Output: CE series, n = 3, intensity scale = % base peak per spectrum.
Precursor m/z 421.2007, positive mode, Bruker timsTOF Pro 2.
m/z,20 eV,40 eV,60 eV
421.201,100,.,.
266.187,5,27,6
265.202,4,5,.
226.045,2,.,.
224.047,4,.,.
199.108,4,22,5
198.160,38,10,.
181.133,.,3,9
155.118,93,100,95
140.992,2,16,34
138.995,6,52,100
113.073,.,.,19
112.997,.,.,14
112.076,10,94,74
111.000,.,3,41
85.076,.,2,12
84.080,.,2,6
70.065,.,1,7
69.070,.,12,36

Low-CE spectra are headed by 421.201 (C21H30ClN4O3+); high-CE spectra are headed by 138.995 (C7H4ClO+).
Note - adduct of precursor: [M+H]+. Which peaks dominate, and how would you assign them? 266.187 C14H24N3O2+; 198.160 C10H20N3O+; 155.118 C8H15N2O+; 138.995 C7H4ClO+; 113.073 C5H9N2O+; 112.076 C6H10NO+; 111.000 C6H4Cl+; 85.076 C4H9N2+. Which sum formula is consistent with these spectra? C21H29ClN4O3. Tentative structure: O=C(NCCCC(=O)N1CCN(C(=O)N2CCCCC2)CC1)c1ccc(Cl)cc1. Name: 4-chloro-N-{4-oxo-4-[4-(piperidine-1-carbonyl)piperazin-1-yl]butyl}benzamide.
